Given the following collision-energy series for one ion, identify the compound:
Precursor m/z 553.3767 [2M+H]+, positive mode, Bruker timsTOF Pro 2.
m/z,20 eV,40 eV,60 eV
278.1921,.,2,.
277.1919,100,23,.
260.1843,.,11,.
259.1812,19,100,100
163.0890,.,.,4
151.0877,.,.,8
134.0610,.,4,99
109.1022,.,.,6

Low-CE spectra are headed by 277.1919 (C16H25N2O2+); high-CE spectra are headed by 259.1812 (C16H23N2O+).
Which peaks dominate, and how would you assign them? 277.1919 C16H25N2O2+; 259.1812 C16H23N2O+; 134.0610 C8H8NO+. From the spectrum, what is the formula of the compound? C16H24N2O2. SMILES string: C(NCc1cccc(C(N)=O)c1)C1(O)CCCCCC1.
